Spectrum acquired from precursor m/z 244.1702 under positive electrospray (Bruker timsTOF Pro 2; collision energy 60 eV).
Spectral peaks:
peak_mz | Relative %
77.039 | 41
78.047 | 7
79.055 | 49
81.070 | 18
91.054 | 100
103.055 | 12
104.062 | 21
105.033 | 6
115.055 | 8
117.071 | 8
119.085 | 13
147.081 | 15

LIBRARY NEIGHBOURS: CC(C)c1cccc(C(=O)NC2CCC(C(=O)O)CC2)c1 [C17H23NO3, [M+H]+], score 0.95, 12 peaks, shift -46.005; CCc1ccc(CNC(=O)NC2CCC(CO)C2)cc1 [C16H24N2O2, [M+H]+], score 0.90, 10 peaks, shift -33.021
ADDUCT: [M+H-NH3]+
FORMULA: C16H24N2O
FRAGMENTS: 147.081 C10H11O+, 119.085 C9H11+, 104.062 C8H8+, 103.055 C8H7+, 91.054 C7H7+, 81.070 C6H9+, 79.055 C6H7+, 77.039 C6H5+
SMILES: CC(C)c1ccc(C(=O)NC2CCC(N)CC2)cc1
